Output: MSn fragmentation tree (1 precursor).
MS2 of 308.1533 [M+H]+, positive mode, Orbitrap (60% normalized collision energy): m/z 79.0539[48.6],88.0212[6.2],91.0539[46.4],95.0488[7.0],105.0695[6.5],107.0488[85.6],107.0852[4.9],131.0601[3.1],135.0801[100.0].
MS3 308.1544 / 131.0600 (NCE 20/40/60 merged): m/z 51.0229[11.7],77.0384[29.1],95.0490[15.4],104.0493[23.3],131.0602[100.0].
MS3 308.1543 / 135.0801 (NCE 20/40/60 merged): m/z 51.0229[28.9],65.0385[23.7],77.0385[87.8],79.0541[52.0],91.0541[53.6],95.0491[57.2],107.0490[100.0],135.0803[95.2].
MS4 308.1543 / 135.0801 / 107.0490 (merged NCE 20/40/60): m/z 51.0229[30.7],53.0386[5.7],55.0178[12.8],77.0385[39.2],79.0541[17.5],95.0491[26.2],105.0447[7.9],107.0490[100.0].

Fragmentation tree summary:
C14H22N5OS+, minus C5H11N5S gives C9H11O+, minus C2H4 gives C7H7O+
{"formula": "C14H21N5OS", "name": "N-(3-ethoxybenzyl)-N-{3-[(1-methyl-1H-tetraazol-5-yl)sulfanyl]propyl}amine", "smiles": "C(NCCCSc1nnnn1C)c1cccc(OCC)c1"}
